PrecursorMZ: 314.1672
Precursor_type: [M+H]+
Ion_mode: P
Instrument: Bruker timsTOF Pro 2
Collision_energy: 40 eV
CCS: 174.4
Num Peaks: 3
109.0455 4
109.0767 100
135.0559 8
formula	C18H20FN3O
fragments	135.0559 C7H7N2O+; 109.0455 C7H6F+
rdbe	10
groups	urea; benzene ring; pyridine; aryl fluoride
smiles	Cc1cnccc1NC(=O)NC1(c2ccc(F)cc2)CCCC1
